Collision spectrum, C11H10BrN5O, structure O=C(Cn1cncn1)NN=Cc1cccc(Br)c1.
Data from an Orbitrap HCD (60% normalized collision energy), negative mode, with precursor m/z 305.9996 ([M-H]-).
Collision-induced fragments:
41.998 33 CNO-
68.025 100 C2H2N3-
78.918 73 Br-
107.036 3 C4H3N4-
108.020 19 C4H2N3O-
117.045 9 C7H5N2-
